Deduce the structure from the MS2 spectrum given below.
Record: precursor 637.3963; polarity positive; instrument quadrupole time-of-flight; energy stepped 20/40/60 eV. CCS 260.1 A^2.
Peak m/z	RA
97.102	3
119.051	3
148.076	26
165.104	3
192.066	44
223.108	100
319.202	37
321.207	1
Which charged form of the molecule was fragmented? [2M+H]+. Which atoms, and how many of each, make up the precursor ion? C36H53N4O6+. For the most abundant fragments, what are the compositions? 319.202 C18H27N2O3+, 223.108 C11H15N2O3+, 192.066 C10H10NO3+, 148.076 C9H10NO+. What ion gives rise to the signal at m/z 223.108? C11H15N2O3+. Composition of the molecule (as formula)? C18H26N2O3. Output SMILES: CNC(=O)c1cccc(CNC(=O)COC2CCCCC2C)c1.
